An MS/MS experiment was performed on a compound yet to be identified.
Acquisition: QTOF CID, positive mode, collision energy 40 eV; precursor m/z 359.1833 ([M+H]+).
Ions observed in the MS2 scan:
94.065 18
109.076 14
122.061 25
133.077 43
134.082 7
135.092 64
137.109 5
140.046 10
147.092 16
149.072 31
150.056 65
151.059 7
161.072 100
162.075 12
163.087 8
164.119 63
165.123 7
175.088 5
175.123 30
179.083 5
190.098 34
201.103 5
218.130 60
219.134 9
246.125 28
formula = C17H22N6O3
smiles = Cc1c(C2C(C(=O)N(C)Cc3ncon3)CC(=O)N2C2CC2)cnn1C
